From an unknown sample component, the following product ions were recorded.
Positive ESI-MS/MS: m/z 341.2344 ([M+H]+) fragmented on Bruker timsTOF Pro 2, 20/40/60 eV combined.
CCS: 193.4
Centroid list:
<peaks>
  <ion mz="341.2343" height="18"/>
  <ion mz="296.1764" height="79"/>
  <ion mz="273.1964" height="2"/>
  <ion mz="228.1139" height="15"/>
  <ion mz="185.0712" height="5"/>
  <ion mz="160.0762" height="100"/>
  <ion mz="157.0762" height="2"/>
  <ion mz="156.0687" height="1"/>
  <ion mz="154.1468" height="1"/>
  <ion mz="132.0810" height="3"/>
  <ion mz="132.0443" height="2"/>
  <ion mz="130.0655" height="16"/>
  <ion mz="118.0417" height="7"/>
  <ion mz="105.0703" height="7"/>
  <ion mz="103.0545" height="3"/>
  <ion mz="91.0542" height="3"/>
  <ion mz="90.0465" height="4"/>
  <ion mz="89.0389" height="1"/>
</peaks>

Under [M+H]+, neutral M equals 341.2344 - 1.0073 = 340.2271 Da.
Formula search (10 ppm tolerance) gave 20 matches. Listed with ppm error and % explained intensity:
C12H30ClFN8 +1.5 ppm, 84%
C20H28N4O +2.4 ppm, 100%
C10H26F2N10O +3.6 ppm, 45%
Top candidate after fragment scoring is C20H28N4O at +2.4 ppm with RDBE 9.
Breaking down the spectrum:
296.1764 C18H22N3O+, loss of dimethylamine or ethylamine (C2H7N)
228.1139 C13H14N3O+, loss of C7H15N
185.0712 C11H9N2O+, loss of C9H20N2
103.0545 C8H7+, loss of C12H22N4O
90.0465 C7H6+, loss of C13H23N4O
Substructures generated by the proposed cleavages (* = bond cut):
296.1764 *CCN(C(=O)c1ccc(Cn2ccnc2)cc1)C1CCCC1
228.1139 *CCN(*)C(=O)c1ccc(Cn2ccnc2)cc1
185.0712 *C(=O)c1ccc(Cn2ccnc2)cc1
90.0465 *Cc1ccc(*)cc1
The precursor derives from N-cyclopentyl-N-[2-(dimethylamino)ethyl]-4-[(1H-imidazol-1-yl)methyl]benzamide (C20H28N4O), SMILES CN(C)CCN(C(=O)c1ccc(Cn2ccnc2)cc1)C1CCCC1.
